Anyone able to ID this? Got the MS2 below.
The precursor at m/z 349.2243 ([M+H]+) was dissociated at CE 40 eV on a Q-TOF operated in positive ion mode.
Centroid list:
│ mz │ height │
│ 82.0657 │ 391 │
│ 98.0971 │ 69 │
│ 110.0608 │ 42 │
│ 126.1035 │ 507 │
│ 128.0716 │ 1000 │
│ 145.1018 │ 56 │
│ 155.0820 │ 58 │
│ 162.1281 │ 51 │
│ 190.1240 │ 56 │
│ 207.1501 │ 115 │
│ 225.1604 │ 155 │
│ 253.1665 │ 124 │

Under [M+H]+, neutral M equals 349.2243 - 1.0073 = 348.2170 Da.
21 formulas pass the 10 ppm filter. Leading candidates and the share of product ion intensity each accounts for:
C18H28N4O3 +2.5 ppm, 100%
C12H29N8O2P +5.5 ppm, 96%
C11H25FN10O2 +7.0 ppm, 98%
Parsimony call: C18H28N4O3 (+2.5 ppm, RDBE 7) beats C11H25FN10O2, which covers the fragments equally but needs more heteroatom kinds.
Subformula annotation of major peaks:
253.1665 C12H21N4O2+, loss of C6H8O
128.0716 C6H10NO2+, loss of C12H19N3O
126.1035 C6H12N3+, loss of C12H17NO3
98.0971 C6H12N+, loss of C12H17N3O3
82.0657 C5H8N+, loss of C13H21N3O3
Which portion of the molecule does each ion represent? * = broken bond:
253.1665 *NC1CC(C(=O)O)CC1n1cc(C(C)(C)C)nn1
128.0716 *NC1CC(C(=O)O)CC1*
126.1035 *n1cc(C(C)(C)C)nn1
Annotation: CC(C)(C)c1cn(C2CC(C(=O)O)CC2NC(=O)C2CCCC2)nn1, C18H28N4O3
